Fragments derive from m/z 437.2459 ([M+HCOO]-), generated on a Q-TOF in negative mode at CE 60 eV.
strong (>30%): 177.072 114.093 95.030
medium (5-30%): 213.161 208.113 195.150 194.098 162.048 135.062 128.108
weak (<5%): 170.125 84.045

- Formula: C22H33FN2O3
- Proposed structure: C(C)(C)(CC(=O)N1CCC(O)(CNC(=O)CCC(C)C)C1)c1ccc(F)cc1
- What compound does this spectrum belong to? N-({1-[3-(4-fluorophenyl)-3-methylbutanoyl]-3-hydroxypyrrolidin-3-yl}methyl)-4-methylpentanamide
